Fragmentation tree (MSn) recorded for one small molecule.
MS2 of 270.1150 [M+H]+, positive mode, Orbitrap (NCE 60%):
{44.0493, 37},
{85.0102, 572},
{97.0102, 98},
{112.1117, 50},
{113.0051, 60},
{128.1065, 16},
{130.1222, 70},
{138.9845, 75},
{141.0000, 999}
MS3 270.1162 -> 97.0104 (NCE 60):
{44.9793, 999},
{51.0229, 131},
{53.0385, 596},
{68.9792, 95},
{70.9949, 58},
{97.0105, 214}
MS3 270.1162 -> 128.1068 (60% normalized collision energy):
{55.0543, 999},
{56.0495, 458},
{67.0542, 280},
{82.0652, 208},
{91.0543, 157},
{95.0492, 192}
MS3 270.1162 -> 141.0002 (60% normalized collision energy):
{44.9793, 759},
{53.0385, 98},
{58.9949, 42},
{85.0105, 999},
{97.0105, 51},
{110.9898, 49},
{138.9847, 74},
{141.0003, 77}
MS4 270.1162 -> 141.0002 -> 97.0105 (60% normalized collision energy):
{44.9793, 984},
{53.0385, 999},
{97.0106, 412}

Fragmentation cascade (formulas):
C13H20NO3S+ -(C8H15NO3)-> C5H5S+
C13H20NO3S+ -(C6H6O2S)-> C7H14NO+
C13H20NO3S+ -(C7H15NO)-> C6H5O2S+ -(CO2)-> C5H5S+
FORMULA	C13H19NO3S
SMILES	O=C(O)c1sccc1CN1CCCCCC1CO
